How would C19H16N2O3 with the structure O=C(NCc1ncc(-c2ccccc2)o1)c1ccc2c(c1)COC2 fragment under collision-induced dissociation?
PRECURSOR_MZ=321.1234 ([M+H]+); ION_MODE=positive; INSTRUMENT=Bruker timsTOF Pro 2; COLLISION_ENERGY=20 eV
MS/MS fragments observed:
**strong (over 30%)** 147.0446 [C9H7O2+],158.0605 [C10H8NO+]
**medium (5 to 30%)** 119.0498 [C8H7O+],321.1242 [C19H17N2O3+]
**weak (up to 5%)** 103.0549 [C8H7+],146.0607 [C9H8NO+]
CCS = 184.6
